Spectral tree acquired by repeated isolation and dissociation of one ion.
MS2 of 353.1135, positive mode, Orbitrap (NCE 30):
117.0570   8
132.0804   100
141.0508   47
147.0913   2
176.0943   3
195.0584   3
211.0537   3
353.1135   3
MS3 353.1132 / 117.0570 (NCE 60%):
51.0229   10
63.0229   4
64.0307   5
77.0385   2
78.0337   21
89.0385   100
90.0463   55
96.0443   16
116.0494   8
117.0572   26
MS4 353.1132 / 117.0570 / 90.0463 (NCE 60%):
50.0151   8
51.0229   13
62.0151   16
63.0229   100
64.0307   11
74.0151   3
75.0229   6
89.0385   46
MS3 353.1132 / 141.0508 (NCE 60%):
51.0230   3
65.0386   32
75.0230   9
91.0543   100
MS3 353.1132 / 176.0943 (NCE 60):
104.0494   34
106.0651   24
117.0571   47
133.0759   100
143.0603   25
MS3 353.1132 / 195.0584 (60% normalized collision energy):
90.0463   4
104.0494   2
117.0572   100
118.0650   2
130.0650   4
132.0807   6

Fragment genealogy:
C17H19F2N2O2S+, minus C9H12F2NO2S gives C8H7N+, minus CHN gives C7H6+
C17H19F2N2O2S+, minus C9H12N2O2S gives C8H7F2+
C17H19F2N2O2S+, minus C8H8F2O gives C9H11N2OS+
Adduct: [M+H]+
Formula: C17H18F2N2O2S
Name: 1-[4-(difluoromethyl)phenyl]-N-{[1-(pyridin-2-yl)cyclopropyl]methyl}methanesulfonamide
Smiles: O=S(=O)(Cc1ccc(C(F)F)cc1)NCC1(c2ccccn2)CC1
